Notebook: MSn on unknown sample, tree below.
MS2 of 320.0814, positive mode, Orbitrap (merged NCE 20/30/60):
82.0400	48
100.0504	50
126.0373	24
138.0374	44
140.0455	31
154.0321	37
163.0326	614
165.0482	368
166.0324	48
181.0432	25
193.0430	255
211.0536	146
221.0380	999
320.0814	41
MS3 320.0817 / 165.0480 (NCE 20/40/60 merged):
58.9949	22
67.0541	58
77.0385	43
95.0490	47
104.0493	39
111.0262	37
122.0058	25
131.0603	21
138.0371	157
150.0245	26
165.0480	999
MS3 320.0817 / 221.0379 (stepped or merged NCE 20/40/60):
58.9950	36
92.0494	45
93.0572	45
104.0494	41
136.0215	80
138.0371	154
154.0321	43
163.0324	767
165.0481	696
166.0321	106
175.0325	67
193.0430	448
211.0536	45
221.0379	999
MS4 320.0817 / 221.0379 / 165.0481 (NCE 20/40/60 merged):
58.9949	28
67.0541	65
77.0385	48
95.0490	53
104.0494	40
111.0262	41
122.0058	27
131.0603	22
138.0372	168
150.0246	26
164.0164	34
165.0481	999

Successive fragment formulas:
C13H14N5O3S+, minus C5H5N3O3 gives C8H9N2S+
C13H14N5O3S+, minus C3H5N3O gives C10H9N2O2S+, minus C2O2 gives C8H9N2S+
Adduct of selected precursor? [M+H]+
Composition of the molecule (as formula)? C13H13N5O3S
What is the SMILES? Cc1noc(NC(=O)Cn2cnc3sc(C)c(C)c3c2=O)n1
